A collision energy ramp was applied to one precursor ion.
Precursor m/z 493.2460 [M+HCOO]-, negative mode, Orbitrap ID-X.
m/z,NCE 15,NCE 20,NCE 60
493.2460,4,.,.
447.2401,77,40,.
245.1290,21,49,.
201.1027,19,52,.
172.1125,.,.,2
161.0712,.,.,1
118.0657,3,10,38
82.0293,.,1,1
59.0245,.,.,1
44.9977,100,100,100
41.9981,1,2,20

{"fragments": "447.2401 C26H31N4O3-; 245.1290 C14H17N2O2-; 201.1027 C12H13N2O-; 118.0657 C8H8N-; 41.9981 CNO-", "formula": "C26H32N4O3", "smiles": "CC(NC(=O)N1CC(c2ccccc2)C2COCCC21)c1ccc(NC(=O)NC2CC2)cc1"}
